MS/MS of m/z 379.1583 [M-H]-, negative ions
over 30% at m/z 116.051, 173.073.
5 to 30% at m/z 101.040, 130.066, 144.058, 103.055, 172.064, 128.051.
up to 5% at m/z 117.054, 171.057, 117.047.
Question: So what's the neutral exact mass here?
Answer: 380.1649
Question: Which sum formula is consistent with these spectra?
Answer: C21H21FN4O2
Question: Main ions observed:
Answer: 130.066 C9H8N-, 128.051 C9H6N-, 103.055 C8H7-, 101.040 C8H5-
Question: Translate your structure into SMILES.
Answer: O=C(Cn1cc(-c2ccccc2)nn1)NC1(c2ccc(F)cc2)CCOCC1
Question: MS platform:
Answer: Bruker timsTOF Pro 2
Question: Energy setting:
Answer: 40 eV
Question: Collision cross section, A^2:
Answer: 196.4
